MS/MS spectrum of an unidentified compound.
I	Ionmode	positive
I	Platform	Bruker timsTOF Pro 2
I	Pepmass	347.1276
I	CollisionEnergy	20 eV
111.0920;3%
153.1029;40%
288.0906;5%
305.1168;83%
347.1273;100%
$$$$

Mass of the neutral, [M+H]+ basis: 347.1276 - 1.0073 = 346.1203 Da
Accurate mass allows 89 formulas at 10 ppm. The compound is C17H19ClN4O2 (+1.9 ppm, 10 rings plus double bonds).
Product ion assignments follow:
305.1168 C15H18ClN4O+, loss of C2H2O
288.0906 C15H15ClN3O+, loss of C2H5NO
153.1029 C8H13N2O+, loss of C9H7ClN2O
Substructures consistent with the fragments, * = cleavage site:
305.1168 *NCC1CCC(*)N1CCC(=O)Nc1ccc(C#N)c(Cl)c1
153.1029 *CN1C2CCC1CC(=O)NC2
The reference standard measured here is N-(3-chloro-4-cyanophenyl)-3-{4-oxo-3,9-diazabicyclo[4.2.1]nonan-9-yl}propanamide, C17H19ClN4O2, N#Cc1ccc(NC(=O)CCN2C3CCC2CC(=O)NC3)cc1Cl.
The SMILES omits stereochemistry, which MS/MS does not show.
